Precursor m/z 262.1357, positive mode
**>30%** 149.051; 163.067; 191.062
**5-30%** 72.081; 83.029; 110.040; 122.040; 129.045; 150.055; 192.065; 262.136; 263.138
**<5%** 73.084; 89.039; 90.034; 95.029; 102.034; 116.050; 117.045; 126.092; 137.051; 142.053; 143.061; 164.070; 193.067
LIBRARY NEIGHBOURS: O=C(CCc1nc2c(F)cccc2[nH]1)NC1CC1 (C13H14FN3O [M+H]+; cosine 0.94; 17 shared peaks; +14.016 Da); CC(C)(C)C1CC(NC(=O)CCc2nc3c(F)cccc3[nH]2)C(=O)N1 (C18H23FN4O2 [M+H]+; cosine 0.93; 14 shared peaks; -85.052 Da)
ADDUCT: [M+H]+
NEUTRAL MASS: 261.1277
CANDIDATE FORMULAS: C16H20ClN (0.0 ppm), C14H16FN3O (+2.6 ppm), C17H15N3 (+7.0 ppm), C9H19N5O2S (+9.5 ppm); 12 CHNOPSFCl formulas within 10 ppm
FORMULA: C14H16FN3O
FRAGMENTS: 191.062 C10H8FN2O+; 163.067 C9H8FN2+; 149.051 C8H6FN2+; 129.045 C8H5N2+; 72.081 C4H10N+
SMILES: c12cccc(F)c1nc(CCC(=O)N1CCCC1)[nH]2
INSTRUMENT: Bruker timsTOF Pro 2
COLLISION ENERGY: stepped 20/40/60 eV
CCS: 160.0
